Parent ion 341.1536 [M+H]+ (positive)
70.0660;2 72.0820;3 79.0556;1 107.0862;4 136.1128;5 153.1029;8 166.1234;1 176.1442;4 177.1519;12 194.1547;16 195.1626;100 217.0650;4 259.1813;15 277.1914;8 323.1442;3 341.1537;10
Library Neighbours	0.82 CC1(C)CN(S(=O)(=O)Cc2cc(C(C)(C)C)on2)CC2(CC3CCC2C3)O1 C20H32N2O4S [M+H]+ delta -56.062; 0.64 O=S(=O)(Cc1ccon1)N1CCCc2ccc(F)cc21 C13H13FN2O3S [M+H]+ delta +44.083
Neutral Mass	340.1457
Candidate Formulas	C14H18F2N6O2 (+1.2 ppm), C16H24N2O4S (+1.9 ppm), C14H29O5PS (-3.0 ppm), C19H20F4O (+3.8 ppm), C14H27ClFN2O2P (-5.7 ppm); 59 CHNOPSFCl formulas within 10 ppm
Formula	C16H24N2O4S
Fragments	195.1626 C12H21NO+, 194.1547 C12H20NO+, 177.1519 C12H19N+, 176.1442 C12H18N+, 136.1128 C9H14N+, 107.0862 C8H11+
Smiles	CC1(C)CN(S(=O)(=O)Cc2ccon2)CC2(CC3CCC2C3)O1
Instrument	Bruker timsTOF Pro 2
Collision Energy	20 eV
Ccs	189.7
